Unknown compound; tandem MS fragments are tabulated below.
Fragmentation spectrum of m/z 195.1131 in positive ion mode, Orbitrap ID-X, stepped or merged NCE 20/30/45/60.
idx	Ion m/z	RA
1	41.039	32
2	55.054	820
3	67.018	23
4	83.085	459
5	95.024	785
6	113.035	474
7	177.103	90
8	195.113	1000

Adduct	[M+H]+
Neutral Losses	H2O (water) to 177.103
Formula	C10H14N2O2
Rdbe	5
Smiles	O=C(O)c1ccn(C2CCCCC2)n1
